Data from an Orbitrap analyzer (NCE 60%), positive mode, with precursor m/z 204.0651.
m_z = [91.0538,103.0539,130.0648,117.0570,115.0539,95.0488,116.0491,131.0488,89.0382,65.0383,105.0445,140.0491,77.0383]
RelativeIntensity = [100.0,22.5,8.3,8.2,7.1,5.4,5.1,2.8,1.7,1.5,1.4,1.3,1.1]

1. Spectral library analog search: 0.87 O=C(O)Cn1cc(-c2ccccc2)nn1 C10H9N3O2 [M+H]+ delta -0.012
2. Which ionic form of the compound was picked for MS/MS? [M+H]+
3. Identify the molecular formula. C11H9NO3
4. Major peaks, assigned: 130.0648 C9H8N+, 91.0538 C7H7+
5. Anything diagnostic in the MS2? 91.0538 = benzyl/tropylium
6. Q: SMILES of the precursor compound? O=C(O)c1ncc(Cc2ccccc2)o1
